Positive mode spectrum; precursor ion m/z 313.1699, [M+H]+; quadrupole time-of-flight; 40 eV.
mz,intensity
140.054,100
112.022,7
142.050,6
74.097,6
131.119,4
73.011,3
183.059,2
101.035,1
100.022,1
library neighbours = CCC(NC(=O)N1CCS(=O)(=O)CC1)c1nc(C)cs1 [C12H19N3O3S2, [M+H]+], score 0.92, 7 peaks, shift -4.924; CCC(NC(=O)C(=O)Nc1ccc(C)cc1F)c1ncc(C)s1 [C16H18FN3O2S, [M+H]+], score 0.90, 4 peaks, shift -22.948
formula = C14H24N4O2S
fragments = 140.054 C7H10NS+, 112.022 C5H6NS+, 74.097 C4H12N+
smiles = CCC(NC(=O)NCC(=O)NCC(C)C)c1nc(C)cs1
name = 2-({[1-(4-methyl-1,3-thiazol-2-yl)propyl]carbamoyl}amino)-N-(2-methylpropyl)acetamide
